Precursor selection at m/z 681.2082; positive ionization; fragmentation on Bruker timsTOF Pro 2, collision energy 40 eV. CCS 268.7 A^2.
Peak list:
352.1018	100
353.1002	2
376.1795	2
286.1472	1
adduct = [2M+Na]+
neutral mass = 329.1097
formula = C15H20FNO4S
